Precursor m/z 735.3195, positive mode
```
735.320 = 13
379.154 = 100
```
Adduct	[2M+Na]+
Neutral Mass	356.1649
Formula	C19H21FN4O2
Fragments	379.154 C19H21FN4NaO2+
Instrument	Bruker timsTOF Pro 2
Collision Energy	20 eV
Ccs	249.5
